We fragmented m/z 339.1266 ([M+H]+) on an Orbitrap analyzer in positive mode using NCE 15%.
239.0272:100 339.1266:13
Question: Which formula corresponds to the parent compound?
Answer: C18H18N4OS
Question: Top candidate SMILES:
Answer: CN1CCN(C(=O)c2cccnc2-c2nc3ccccc3s2)CC1
